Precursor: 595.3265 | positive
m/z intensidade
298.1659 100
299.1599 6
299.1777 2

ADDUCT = [2M+H]+
NEUTRAL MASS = 297.1590
FORMULA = C16H19N5O
INSTRUMENT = Bruker timsTOF Pro 2
COLLISION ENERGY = 20 eV
CCS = 243.5
